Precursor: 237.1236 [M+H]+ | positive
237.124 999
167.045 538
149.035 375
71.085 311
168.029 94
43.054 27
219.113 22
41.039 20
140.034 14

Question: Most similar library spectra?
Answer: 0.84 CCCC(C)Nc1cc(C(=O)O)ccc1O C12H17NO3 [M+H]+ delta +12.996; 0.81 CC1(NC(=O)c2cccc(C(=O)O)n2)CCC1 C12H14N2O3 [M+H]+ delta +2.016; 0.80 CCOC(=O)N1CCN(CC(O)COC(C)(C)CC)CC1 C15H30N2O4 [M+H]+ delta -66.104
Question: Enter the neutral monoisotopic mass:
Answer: 236.1161
Question: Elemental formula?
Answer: C12H16N2O3
Question: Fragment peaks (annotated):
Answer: 167.045 C7H7N2O3+; 149.035 C7H5N2O2+; 71.085 C5H11+
Question: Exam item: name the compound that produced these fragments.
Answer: 6-[(2,2-dimethylpropyl)carbamoyl]pyridine-3-carboxylic acid
Question: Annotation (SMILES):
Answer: CC(C)(C)CNC(=O)c1ccc(C(=O)O)cn1
Question: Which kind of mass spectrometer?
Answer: Orbitrap ID-X
Question: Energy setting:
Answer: NCE 20%
